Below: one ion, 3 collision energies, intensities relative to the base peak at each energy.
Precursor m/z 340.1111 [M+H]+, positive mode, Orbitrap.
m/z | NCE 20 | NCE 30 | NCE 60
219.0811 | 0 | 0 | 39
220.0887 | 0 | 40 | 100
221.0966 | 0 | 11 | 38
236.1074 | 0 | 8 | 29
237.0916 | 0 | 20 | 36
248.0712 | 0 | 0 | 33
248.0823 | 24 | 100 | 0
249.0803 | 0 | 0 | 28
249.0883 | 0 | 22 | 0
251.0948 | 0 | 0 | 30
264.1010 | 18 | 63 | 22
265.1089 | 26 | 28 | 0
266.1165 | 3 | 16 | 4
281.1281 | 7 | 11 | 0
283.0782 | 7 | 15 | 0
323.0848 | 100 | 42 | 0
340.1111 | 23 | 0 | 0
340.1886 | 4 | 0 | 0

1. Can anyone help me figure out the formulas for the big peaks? 323.0848 C18H15N2O2S+; 281.1281 C17H17N2O2+; 266.1165 C17H16NO2+; 265.1089 C17H15NO2+; 264.1010 C17H14NO2+; 251.0948 C16H13NO2+; 248.0712 C16H10NO2+; 237.0916 C16H13O2+
2. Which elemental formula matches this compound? C18H17N3O2S
3. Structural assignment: COc1cc2c(-c3ccccc3)c(C)oc2cc1C=NNC(N)=S
